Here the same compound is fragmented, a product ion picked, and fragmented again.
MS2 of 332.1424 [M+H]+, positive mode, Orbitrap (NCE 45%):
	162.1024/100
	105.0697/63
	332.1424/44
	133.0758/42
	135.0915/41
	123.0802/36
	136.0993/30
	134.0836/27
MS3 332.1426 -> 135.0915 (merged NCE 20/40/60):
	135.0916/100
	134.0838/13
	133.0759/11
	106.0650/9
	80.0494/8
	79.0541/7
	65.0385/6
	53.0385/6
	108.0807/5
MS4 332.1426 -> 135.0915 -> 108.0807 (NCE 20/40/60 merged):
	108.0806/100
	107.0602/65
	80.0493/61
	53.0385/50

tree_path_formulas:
C17H22N3O2S+ -(C9H11NO2S)-> C8H11N2+ -(CHN)-> C7H10N+
{"formula": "C17H21N3O2S", "smiles": "Cc1ccc(C)c(S(=O)(=O)N2CCn3nc4c(c3C2)CCC4)c1"}
